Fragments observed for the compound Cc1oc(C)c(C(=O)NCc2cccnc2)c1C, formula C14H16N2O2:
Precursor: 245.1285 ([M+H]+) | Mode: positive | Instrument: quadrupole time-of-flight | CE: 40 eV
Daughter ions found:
* 137.060 -> 100
* 95.050 -> 15
* 109.065 -> 15
* 67.054 -> 10
* 135.056 -> 6
* 92.050 -> 6
* 93.058 -> 6
* 148.076 -> 5
* 81.070 -> 3
* 79.055 -> 2
* 65.039 -> 2
* 80.049 -> 2
Collision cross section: 163.7
